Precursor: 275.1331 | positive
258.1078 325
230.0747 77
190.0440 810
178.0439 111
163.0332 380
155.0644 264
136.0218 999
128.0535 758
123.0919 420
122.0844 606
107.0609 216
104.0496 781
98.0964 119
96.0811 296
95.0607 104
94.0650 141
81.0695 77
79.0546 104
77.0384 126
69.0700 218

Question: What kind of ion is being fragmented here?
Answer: [M+H]+
Question: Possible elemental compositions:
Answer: C8H17F3N4O3 (+2.0 ppm), C14H18N4S (+2.2 ppm), C8H20F2N4O2S (-6.1 ppm), C13H22O4S (+7.1 ppm), C16H19ClN2 (+7.8 ppm); 17 CHNOPSFCl formulas within 10 ppm
Question: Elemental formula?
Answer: C14H18N4S
Question: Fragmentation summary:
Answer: 258.1078 C14H16N3S+, 190.0440 C9H8N3S+, 163.0332 C8H7N2S+
Question: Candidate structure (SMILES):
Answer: c1cccc(-c2nsc(N3CCC(C(C)N)C3)n2)c1
Question: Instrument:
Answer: Bruker timsTOF Pro 2
Question: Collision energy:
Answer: 40 eV
Question: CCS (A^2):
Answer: 164.2
